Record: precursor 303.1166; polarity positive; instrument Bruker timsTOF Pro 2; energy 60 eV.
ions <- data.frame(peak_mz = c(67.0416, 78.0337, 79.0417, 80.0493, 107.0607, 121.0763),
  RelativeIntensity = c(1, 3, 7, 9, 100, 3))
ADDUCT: [M+H]+
FORMULA: C16H18N2O2S
SMILES: CCN(c1cccnc1)S(=O)(=O)c1ccc2c(c1)CCC2
